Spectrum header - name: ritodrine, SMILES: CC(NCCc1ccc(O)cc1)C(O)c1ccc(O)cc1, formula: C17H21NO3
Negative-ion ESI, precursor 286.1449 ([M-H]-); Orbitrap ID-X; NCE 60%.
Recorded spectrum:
# m/z	Abund
106.0420	0.40
133.0657	0.79
146.0607	1.00
